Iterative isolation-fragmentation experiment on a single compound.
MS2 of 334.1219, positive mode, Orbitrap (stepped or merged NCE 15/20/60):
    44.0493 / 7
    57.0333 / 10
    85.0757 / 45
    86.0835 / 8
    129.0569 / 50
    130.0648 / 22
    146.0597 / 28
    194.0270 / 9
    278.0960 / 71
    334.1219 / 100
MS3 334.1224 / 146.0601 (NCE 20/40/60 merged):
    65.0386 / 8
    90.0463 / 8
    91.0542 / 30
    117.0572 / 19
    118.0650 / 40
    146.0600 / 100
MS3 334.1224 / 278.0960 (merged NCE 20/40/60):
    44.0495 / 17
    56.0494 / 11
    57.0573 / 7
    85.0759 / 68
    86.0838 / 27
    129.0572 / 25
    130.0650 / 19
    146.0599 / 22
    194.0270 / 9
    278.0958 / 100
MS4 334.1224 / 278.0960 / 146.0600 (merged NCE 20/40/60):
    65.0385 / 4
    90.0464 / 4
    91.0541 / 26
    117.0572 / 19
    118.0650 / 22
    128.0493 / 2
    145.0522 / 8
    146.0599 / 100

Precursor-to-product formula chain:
C16H20N3O3S+, minus C3H4O gives C13H16N3O2S+
- Fragmented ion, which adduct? [M+H]+
- What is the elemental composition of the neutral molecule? C16H19N3O3S
- Deduced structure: CCC(=O)N1CCN(S(=O)(=O)c2cccc3cnccc23)CC1
